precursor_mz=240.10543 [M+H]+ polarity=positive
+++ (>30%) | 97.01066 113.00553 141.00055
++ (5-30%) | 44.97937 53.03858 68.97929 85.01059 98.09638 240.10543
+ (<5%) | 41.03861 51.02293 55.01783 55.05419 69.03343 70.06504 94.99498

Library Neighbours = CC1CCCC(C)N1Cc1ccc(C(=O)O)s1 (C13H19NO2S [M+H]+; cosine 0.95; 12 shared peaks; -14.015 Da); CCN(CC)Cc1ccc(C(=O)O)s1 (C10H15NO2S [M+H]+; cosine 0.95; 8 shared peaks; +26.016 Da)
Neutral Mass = 239.0980
Formula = C12H17NO2S
Fragments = 141.00055 C6H5O2S+, 113.00553 C5H5OS+, 97.01066 C5H5S+
Smiles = CC1CCCCN1Cc1ccc(C(=O)O)s1
Instrument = Orbitrap ID-X, MSn scans merged into one pseudo-MS2
Collision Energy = stepped or merged NCE 20/30/40/60
